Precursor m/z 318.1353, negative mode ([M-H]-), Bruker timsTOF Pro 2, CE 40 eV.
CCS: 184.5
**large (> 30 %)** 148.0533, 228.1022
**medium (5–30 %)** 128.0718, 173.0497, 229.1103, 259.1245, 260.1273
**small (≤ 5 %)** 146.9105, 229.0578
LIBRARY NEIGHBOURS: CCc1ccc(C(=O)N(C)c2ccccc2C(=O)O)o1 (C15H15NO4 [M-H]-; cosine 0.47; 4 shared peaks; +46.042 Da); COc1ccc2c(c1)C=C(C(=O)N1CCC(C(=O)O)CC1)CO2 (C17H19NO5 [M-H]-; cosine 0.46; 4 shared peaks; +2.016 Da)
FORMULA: C17H21NO5
FRAGMENTS: 259.1245 C15H17NO3-; 148.0533 C9H8O2-; 128.0718 C6H10NO2-
GROUPS: carboxylic acid; amide; methoxy; benzene ring; piperidine
SMILES: COc1ccc2c(c1)CC(C(=O)N1CCCC(C(=O)O)C1)CO2
NAME: 1-(6-methoxy-3,4-dihydro-2H-1-benzopyran-3-carbonyl)piperidine-3-carboxylic acid
